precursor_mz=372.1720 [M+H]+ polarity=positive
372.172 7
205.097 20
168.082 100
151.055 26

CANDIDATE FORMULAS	C20H22FN3O3 (+0.5 ppm), C8H22F5N9S (+2.2 ppm), C17H29ClF3NS (-3.8 ppm), C19H27ClFNO3 (-4.4 ppm); 36 CHNOPSFCl formulas within 5 ppm
FORMULA	C20H22FN3O3
FRAGMENTS	205.097 C11H13N2O2+; 168.082 C9H11FNO+; 151.055 C9H8FO+
SMILES	C1c2cc(F)ccc2OCC1NC(=O)Nc1cc(C)c(NC(C)=O)c(C)c1
NAME	N-(4-{[(6-fluoro-3,4-dihydro-2H-1-benzopyran-3-yl)carbamoyl]amino}-2,6-dimethylphenyl)acetamide
INSTRUMENT	Orbitrap ID-X
COLLISION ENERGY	NCE 20%
